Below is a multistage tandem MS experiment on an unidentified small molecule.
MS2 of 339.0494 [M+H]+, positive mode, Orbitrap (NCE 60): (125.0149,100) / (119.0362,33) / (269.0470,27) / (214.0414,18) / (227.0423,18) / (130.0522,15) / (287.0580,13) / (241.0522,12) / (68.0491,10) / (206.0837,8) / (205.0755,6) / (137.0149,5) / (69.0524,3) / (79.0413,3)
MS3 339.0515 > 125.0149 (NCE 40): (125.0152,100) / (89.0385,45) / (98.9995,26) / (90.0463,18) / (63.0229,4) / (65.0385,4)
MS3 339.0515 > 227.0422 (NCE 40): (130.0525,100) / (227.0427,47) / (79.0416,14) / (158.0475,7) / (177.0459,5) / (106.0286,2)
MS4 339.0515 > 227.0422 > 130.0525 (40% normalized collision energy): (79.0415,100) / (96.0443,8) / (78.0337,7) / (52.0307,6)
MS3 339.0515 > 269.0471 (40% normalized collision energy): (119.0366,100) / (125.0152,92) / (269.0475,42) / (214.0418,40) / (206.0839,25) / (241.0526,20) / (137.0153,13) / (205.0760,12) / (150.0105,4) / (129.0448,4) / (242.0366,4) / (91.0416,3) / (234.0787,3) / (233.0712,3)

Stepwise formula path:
C16H11ClF3N2O+ -(C6H5Cl)-> C10H6F3N2O+ -(C2F3O)-> C8H6N2+
C16H11ClF3N2O+ -(CHF3)-> C15H10ClN2O+
{"formula": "C16H10ClF3N2O", "smiles": "O=C(c1nc(Cc2ccc(Cl)cc2)n2ccccc12)C(F)(F)F"}
